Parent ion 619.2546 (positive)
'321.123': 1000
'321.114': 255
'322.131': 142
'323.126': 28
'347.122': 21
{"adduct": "[2M+Na]+", "formula": "C17H18N2O3", "precursor_ion": "C34H36N4NaO6+", "instrument": "Bruker timsTOF Pro 2", "collision_energy": "20 eV", "ccs": "259.1"}
